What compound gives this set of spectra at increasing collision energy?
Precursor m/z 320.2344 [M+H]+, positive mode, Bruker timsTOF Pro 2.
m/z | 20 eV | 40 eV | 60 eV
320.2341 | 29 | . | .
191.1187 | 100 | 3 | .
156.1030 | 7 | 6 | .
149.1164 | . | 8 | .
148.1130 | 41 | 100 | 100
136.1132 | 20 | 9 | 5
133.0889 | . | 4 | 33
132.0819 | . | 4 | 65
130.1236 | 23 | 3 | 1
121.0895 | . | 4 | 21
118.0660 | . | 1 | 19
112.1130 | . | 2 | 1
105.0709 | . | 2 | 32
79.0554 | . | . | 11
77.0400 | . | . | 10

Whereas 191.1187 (C11H15N2O+) is the most intense fragment under gentle conditions, 148.1130 (C10H14N+) prevails under harsh ones.
- Which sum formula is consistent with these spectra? C18H29N3O2
- Compound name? N-{[2-(dimethylamino)-4-methylphenyl]methyl}-4-(hydroxymethyl)-4-methylpiperidine-1-carboxamide
- What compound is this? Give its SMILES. Cc1ccc(CNC(=O)N2CCC(C)(CO)CC2)c(N(C)C)c1
